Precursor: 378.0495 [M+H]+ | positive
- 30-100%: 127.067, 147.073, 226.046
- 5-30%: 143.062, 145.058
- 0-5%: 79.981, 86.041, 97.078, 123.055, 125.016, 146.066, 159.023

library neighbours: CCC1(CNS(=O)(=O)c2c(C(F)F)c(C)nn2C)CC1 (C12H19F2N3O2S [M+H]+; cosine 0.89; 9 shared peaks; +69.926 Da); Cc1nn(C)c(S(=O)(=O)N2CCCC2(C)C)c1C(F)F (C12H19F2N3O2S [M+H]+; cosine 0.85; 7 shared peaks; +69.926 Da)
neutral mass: 377.0412
formula: C14H14ClF2N3O3S
fragments: 147.073 C6H9F2N2+, 97.078 C5H9N2+, 79.981 H2NO2S+
smiles: N(C1COc2cccc(Cl)c21)S(=O)(=O)c1c(C(F)F)c(C)nn1C
instrument: Bruker timsTOF Pro 2
collision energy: 40 eV
ccs: 171.5
